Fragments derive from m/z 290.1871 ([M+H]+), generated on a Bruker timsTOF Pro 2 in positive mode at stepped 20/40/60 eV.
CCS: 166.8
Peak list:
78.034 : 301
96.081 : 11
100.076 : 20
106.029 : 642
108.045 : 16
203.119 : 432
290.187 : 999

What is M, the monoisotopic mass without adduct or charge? 289.1790. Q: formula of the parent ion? C16H24N3O2+. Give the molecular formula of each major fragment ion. 203.119 C12H15N2O+; 106.029 C6H4NO+; 78.034 C5H4N+. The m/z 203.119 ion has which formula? C12H15N2O+. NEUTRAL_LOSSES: C4H9NO (morpholine) to 203.119. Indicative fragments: 100.076 = methylene-morpholinium. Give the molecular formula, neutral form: C16H23N3O2. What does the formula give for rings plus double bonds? 7. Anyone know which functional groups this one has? amide, tertiary amine, pyridine, piperidine, morpholine. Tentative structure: O=C(c1cccnc1)N1CCC(CN2CCOCC2)CC1.
